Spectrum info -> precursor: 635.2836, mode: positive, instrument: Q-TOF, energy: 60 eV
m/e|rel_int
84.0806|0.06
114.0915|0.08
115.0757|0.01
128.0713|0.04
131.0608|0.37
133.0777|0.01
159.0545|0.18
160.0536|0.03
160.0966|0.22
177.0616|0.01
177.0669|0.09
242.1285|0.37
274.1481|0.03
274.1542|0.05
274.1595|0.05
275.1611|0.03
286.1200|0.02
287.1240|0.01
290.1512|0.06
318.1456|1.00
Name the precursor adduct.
[2M+H]+
Elemental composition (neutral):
C16H19N3O4
Give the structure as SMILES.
C1CN(C(=O)Cc2c[nH]c3ncccc23)C(COC)(C(=O)O)C1
